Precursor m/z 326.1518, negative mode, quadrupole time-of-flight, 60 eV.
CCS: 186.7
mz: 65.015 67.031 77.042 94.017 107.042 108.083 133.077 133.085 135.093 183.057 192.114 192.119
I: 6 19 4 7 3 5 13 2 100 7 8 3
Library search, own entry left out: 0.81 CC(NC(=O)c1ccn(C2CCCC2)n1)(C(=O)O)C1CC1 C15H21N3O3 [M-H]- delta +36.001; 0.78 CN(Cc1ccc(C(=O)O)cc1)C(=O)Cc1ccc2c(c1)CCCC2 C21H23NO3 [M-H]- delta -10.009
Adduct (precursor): [M-H]-
Which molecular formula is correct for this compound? C18H21N3O3
Total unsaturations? 10
What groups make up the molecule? carboxylic acid, amide, benzene ring, pyrazole
Structural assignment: CN(Cc1ccc(C(=O)O)cc1)C(=O)c1ccn(C2CCCC2)n1
